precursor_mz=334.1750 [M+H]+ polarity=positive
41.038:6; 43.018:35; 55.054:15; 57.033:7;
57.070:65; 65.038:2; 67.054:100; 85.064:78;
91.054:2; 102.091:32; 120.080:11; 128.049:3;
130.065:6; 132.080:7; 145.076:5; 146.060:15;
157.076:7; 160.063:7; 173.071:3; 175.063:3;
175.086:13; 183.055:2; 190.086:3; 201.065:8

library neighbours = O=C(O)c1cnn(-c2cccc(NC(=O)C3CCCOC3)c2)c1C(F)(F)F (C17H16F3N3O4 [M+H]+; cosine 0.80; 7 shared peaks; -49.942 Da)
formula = C17H23N3O4
precursor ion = C17H24N3O4+
diagnostic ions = 57.070 = butyl cation
rdbe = 8
groups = methoxy, urea, carbamate, benzene ring
smiles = COC(=O)N1CCc2ccc(NC(=O)NC3CCOCC3)cc2C1
instrument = Orbitrap ID-X
collision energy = NCE 60%
